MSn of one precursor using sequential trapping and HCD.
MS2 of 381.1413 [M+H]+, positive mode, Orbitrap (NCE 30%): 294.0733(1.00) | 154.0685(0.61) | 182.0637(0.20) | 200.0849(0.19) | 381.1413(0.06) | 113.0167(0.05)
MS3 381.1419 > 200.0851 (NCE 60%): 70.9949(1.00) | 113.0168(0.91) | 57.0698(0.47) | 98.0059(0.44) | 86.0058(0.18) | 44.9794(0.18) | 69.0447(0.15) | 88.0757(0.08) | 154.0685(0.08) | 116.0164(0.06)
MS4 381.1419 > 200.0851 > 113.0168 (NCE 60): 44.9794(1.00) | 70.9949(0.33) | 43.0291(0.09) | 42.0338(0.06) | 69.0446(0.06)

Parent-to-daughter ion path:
C17H25N4O2S2+ -(C9H11NOS)-> C8H14N3OS+ -(C4H9NO)-> C4H5N2S+
{"formula": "C17H24N4O2S2", "smiles": "N1(Cc2csc(NC(=O)Cc3csc(C(C)(C)C)n3)n2)CCOCC1"}
